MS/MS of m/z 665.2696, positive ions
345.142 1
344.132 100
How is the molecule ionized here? [2M+Na]+. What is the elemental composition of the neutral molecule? C12H18F3N5O2. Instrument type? Bruker timsTOF Pro 2. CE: 20 eV. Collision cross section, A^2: 256.4.
